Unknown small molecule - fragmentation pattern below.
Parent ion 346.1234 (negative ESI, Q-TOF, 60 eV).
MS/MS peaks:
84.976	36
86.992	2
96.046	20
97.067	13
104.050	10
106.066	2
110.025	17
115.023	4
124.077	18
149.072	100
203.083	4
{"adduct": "[M-H]-", "formula": "C17H21N3O3S", "smiles": "C1SCC(C(=O)Nc2ccc(CC(N)=O)cc2)N1C(=O)C1CCC1"}
